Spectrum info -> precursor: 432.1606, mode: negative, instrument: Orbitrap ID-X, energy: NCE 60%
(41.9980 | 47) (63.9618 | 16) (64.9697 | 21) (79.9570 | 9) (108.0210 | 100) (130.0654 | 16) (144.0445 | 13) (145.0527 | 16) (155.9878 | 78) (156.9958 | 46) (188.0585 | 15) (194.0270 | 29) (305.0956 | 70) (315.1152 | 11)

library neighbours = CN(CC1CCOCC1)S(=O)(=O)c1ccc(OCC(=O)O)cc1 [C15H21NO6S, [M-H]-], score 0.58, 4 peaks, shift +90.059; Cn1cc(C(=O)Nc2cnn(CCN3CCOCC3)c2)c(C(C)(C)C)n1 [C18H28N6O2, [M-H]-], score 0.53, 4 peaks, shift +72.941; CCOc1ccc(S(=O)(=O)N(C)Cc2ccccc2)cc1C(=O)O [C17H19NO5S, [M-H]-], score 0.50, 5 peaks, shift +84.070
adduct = [M-H]-
candidate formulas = C27H25F2NS (+0.7 ppm), C16H26Cl2FN9 (+1.5 ppm), C21H27N3O5S (+1.7 ppm), C19H29FNO7P (+3.0 ppm), C22H28FN3OS2 (+4.8 ppm); 79 CHNOPSFCl formulas within 5 ppm
formula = C21H27N3O5S
fragments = 305.0956 C15H17N2O3S-, 79.9570 O3S-, 64.9697 HO2S-, 63.9618 O2S-, 41.9980 CNO-
groups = amide; methoxy; sulfonamide; benzene ring
smiles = COc1ccc(-c2c(C)noc2NC(C)=O)cc1S(=O)(=O)NCCC1=CCCCC1
name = N-[4-(3-{[2-(CYCLOHEX-1-EN-1-YL)ETHYL]SULFAMOYL}-4-METHOXYPHENYL)-3-METHYL-1,2-OXAZOL-5-YL]ACETAMIDE
